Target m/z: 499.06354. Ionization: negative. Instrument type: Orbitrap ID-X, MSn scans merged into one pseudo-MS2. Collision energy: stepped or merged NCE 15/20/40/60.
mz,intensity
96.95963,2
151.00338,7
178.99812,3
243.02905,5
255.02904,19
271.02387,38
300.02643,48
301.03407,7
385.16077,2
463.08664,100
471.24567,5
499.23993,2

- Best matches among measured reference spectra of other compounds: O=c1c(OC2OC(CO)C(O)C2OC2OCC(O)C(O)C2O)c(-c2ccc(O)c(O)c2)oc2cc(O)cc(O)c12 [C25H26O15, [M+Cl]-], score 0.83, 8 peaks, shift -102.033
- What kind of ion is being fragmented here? [M+Cl]-
- What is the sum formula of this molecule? C21H20O12
- Biosynthetic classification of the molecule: Shikimates and Phenylpropanoids; Flavonoids
- SMILES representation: O=c1c(OC2OC(CO)C(O)C(O)C2O)c(-c2ccc(O)c(O)c2)oc2cc(O)cc(O)c12
